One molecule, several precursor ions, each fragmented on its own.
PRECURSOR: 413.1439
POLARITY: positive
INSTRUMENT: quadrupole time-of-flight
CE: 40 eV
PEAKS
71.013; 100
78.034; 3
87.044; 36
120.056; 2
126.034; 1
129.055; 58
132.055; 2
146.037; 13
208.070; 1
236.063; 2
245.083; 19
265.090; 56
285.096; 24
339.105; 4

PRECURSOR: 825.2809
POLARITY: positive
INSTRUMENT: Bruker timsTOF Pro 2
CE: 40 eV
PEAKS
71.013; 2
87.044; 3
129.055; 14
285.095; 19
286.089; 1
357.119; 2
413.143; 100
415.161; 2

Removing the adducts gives 412.1366 from 413.1439 as [M+H]+, 412.1368 from 825.2809 as [2M+H]+.
Formula: C18H19F3N4O4. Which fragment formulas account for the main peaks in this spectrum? from the [2M+H]+ precursor, 413.143 C18H20F3N4O4+, 129.055 C6H9O3+, 87.044 C4H7O2+. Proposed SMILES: O=C(CC1OCCCO1)N1CCC(c2nc(-c3ccccn3)no2)(C(F)(F)F)C1.
